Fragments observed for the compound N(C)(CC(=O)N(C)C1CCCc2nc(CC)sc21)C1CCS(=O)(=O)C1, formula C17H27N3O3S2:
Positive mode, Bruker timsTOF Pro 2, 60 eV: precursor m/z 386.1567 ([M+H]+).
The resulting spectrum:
111.027(1.00) C6H7S+;166.069(0.90) C9H12NS+;77.039(0.20);162.059(0.16) C6H12NO2S+;94.066(0.11) C6H8N+;152.053(0.04) C8H10NS+;164.053(0.04) C9H10NS+;67.055(0.04) C5H7+;195.096(0.04) C10H15N2S+;73.012(0.04) C3H5S+;180.085(0.03) C10H14NS+;151.045(0.03);132.081(0.03)
